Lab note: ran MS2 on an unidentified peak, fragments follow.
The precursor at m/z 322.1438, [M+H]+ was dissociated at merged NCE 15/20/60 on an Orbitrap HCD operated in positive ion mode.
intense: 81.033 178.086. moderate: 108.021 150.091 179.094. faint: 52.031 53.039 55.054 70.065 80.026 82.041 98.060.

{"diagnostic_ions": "70.065 = pyrrolinium (proline/pyrrolidine immonium)", "formula": "C20H19NO3", "groups": "amide; benzene ring; pyrrolidine; furan", "smiles": "O=C(c1ccc(COc2cccc3ccccc23)o1)N1CCCC1"}
